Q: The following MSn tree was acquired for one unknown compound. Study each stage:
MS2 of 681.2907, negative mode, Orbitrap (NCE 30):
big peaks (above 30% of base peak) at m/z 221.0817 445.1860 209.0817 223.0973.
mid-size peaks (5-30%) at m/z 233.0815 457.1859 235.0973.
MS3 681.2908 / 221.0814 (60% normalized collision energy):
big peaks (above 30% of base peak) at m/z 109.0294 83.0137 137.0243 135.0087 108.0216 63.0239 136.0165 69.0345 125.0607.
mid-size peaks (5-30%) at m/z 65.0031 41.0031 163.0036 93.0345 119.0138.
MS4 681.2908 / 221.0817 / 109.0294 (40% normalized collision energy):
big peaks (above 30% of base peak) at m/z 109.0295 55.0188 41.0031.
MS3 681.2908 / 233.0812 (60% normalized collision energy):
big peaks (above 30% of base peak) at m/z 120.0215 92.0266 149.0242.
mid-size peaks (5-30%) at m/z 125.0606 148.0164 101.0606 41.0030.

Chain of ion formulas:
C37H45O12-, minus C25H32O8 gives C12H13O4-
C37H45O12-, minus C24H32O8 gives C13H13O4-
{"adduct": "[M-H]-", "formula": "C37H46O12", "class": "Linear diarylheptanoids", "smiles": "CCCC(=O)c1c(O)c(Cc2c(O)c(Cc3c(O)c(C)c(OC)c(C(=O)CCC)c3O)c(O)c(C(=O)C(C)CC)c2O)c(O)c(C)c1OC", "name": "Agrimol B"}
